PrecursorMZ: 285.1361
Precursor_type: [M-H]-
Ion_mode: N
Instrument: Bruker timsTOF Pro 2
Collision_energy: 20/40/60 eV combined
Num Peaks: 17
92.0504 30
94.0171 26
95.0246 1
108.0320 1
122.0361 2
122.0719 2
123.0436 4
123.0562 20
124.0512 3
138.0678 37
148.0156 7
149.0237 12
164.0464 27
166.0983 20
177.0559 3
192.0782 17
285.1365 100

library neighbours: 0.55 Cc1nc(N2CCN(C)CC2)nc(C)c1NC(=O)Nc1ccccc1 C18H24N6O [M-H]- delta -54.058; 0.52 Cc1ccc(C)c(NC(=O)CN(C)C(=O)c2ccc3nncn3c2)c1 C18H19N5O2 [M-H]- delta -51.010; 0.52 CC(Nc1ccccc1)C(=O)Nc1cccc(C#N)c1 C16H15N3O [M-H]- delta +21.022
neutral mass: 286.1430
formula: C15H18N4O2
precursor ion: C15H17N4O2-
fragments: 164.0464 C7H6N3O2-, 138.0678 C6H8N3O-, 123.0562 C6H7N2O-, 94.0171 C4H2N2O-, 92.0504 C6H6N-
smiles: CCOc1cc(N(C)CC(=O)Nc2ccccc2)ncn1
